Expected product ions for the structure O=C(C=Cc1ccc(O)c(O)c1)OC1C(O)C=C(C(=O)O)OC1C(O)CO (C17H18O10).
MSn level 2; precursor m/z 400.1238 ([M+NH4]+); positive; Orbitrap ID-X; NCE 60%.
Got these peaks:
big peaks (above 30% of base peak): 135.044 [C8H7O2+], 145.028 [C9H5O2+], 163.039 [C9H7O3+] | mid-size peaks (5-30%): 55.018 [C3H3O+], 83.049 [C5H7O+], 89.038 [C7H5+], 95.013 [C5H3O2+], 97.028 [C5H5O2+], 111.044 [C6H7O2+], 113.023 [C5H5O3+], 117.033 [C8H5O+], 125.023 [C6H5O3+]
